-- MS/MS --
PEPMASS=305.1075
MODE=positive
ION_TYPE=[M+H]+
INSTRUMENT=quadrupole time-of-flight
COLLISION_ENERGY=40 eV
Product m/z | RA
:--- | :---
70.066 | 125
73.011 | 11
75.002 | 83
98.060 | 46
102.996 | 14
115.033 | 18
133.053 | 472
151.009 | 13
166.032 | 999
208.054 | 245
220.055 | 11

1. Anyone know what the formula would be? C14H16N4O2S
2. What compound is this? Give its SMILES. COc1ccc(-c2nsc(NC(=O)CNC3CC3)n2)cc1
